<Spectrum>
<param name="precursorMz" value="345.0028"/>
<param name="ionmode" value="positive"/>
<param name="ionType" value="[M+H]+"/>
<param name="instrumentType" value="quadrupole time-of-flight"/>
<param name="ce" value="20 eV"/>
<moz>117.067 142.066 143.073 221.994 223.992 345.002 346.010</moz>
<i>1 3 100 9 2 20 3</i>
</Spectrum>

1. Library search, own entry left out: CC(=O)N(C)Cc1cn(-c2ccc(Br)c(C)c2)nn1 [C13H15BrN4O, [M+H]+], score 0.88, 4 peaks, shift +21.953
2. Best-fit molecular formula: C11H13BrN4O2S
3. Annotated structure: Cc1cc(Br)ccc1-n1cc(CNS(C)(=O)=O)nn1
